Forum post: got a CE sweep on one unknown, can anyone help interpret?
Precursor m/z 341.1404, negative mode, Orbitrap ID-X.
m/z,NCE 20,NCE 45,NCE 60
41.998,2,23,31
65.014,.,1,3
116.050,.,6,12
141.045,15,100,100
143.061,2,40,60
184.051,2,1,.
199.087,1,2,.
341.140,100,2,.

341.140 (C21H17N4O-) is most intense at low collision energy but is overtaken by 141.045 (C9H5N2-) at high collision energy.
ADDUCT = [M-H]-
FORMULA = C21H18N4O
SMILES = Cc1ccc2nc(C)c(C(=O)NN=Cc3c[nH]c4ccccc34)cc2c1
